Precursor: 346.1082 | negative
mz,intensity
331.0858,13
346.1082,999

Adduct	[M-H]-
Candidate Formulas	C21H17NO4 (-0.8 ppm), C11H23F2N3O3S2 (+1.7 ppm), C14H19F6NS (+3.6 ppm), C15H23Cl2N3O2 (-3.6 ppm), C10H19F2N3O8 (+4.2 ppm); 40 CHNOPSFCl formulas within 5 ppm
Formula	C21H17NO4
Smiles	O(C)c1cc(OC)cc(C(=O)Nc2ccc3c(c2)oc2ccccc23)c1
Name	N-dibenzofuran-3-yl-3,5-dimethoxybenzamide
Instrument	Orbitrap ID-X
Collision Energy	NCE 20
